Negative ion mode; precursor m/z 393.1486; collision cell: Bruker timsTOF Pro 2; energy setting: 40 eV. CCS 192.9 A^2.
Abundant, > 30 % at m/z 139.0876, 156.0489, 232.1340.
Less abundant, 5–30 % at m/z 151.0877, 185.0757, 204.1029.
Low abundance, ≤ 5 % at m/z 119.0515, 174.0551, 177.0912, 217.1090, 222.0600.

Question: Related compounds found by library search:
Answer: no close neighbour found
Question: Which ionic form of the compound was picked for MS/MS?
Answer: [M+HCOO]-
Question: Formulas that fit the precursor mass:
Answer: C18H24N2O3S (-1.1 ppm), C18H21F5O (-2.5 ppm), C11H24N8OS2 (-3.0 ppm), C13H22ClFN6O2 (+7.8 ppm), C11H18F2N8O3 (+9.8 ppm); 66 CHNOPSFCl formulas within 10 ppm
Question: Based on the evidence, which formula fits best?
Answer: C18H24N2O3S
Question: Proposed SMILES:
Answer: COc1ccc(CCC(=O)N2CSCC2C(=O)NCC2CC2)cc1
